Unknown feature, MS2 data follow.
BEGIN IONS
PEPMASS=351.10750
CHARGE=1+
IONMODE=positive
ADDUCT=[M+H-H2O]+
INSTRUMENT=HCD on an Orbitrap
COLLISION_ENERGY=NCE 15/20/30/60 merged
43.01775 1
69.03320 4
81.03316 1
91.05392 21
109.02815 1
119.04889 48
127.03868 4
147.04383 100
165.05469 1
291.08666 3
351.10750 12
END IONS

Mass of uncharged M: 368.1107. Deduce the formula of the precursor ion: C17H19O8+. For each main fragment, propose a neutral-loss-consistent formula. 147.04383 C9H7O2+, 127.03868 C6H7O3+, 119.04889 C8H7O+, 91.05392 C7H7+, 69.03320 C4H5O+. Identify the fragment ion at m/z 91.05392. C7H7+. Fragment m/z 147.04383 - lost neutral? C8H12O6. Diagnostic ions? 147.04383 = coumaroyl acylium, 91.05392 = benzyl/tropylium. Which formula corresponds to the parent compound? C17H20O9. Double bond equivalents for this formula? 8. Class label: Hydroxycinnamic acids and derivatives. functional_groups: ester; phenol; alcohol; benzene ring. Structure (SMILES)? C(=CC(=O)OC1C(O)OC(CO)C(O)C1OC(C)=O)c1ccc(O)cc1.
